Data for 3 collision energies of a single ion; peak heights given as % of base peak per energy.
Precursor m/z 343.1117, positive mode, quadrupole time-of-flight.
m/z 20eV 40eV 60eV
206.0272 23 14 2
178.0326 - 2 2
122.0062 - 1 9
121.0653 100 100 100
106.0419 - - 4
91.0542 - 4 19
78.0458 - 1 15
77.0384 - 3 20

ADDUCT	[M+H]+
FRAGMENTS	206.0272 C10H8NO2S+; 121.0653 C8H9O+; 91.0542 C7H7+; 78.0458 C6H6+; 77.0384 C6H5+
FORMULA	C18H18N2O3S
SMILES	c1(OC)ccc(CNC(=O)c2ccc3c(c2)NC(=O)C(C)S3)cc1
